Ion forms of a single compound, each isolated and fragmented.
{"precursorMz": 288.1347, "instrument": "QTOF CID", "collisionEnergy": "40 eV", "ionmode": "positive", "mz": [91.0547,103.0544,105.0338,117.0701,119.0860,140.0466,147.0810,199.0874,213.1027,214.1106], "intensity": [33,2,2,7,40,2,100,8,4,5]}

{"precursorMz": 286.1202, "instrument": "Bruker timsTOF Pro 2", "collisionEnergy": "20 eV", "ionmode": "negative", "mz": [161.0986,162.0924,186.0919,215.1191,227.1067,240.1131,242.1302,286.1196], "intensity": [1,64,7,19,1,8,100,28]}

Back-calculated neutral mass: 287.1274 from 288.1347 as [M+H]+; 287.1275 from 286.1202 as [M-H]-.
Formula: C15H17N3O3
Fragments: from the [M+H]+ precursor, 199.0874 C12H11N2O+, 147.0810 C10H11O+, 119.0860 C9H11+, 117.0701 C9H9+, 91.0547 C7H7+
Smiles: CC(C)c1cccc(C(=O)Nc2cnn(CC(=O)O)c2)c1
